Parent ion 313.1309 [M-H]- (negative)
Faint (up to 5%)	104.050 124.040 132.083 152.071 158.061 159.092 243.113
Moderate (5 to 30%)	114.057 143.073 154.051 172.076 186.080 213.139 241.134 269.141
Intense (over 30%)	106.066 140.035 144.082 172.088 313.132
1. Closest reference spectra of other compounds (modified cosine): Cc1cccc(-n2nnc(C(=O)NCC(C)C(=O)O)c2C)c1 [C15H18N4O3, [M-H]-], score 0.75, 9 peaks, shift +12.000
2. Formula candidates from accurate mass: C16H18N4O3 (+0.9 ppm), C9H18N10OS (-1.3 ppm), C11H21F3N4OS (-2.0 ppm), C15H22O7 (+5.2 ppm), C12H14N10O (+9.5 ppm); 40 CHNOPSFCl formulas within 10 ppm
3. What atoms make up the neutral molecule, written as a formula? C16H18N4O3
4. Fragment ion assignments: 269.141 C15H17N4O-, 172.088 C10H10N3-, 140.035 C6H6NO3-
5. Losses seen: CO2 (carbon dioxide) to 269.141
6. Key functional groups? carboxylic acid; amide; benzene ring
7. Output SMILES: c1(-n2nnc(C(=O)NC(C(=O)O)C3CC3)c2C)ccc(C)cc1
8. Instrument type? Bruker timsTOF Pro 2
9. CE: stepped 20/40/60 eV
10. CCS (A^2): 189.2
